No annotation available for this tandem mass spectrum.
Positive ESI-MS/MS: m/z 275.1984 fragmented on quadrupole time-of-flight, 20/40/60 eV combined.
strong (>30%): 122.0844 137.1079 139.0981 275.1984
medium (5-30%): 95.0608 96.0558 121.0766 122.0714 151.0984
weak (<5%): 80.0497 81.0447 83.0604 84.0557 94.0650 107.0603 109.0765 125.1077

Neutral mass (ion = [M+H]+): 275.1984 - 1.0073 = 274.1911 Da.
Only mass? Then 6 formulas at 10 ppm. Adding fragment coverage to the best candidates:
C14H22N6 +1.9 ppm, 100%
C11H23FN6O -2.2 ppm, 88%
C13H27ClN4 -4.7 ppm, 2%
C13H26N2O4 +6.8 ppm, 2%
Formula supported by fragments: C14H22N6, +1.9 ppm, RDBE 7.
Fragment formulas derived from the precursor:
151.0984 C7H11N4+, loss of C7H12N2
139.0981 C6H11N4+, loss of C8H12N2
137.1079 C8H13N2+, loss of C6H10N4
122.0844 C7H10N2+, loss of C7H13N4
122.0714 C6H8N3+, loss of C8H15N3
121.0766 C7H9N2+, loss of C7H14N4
95.0608 C5H7N2+, loss of C9H16N4
Rough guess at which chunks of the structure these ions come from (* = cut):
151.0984 *CNC1CCc2ncnn2C1
139.0981 *NC1CCc2ncnn2C1
137.1079 *Cc1c[nH]nc1C(C)(C)C
122.0844 *c1c[nH]nc1C(C)(C)C
Final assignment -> N-[(3-tert-butyl-1H-pyrazol-4-yl)methyl]-5H,6H,7H,8H-[1,2,4]triazolo[1,5-a]pyridin-6-amine, C14H22N6, CC(C)(C)c1n[nH]cc1CNC1CCc2ncnn2C1
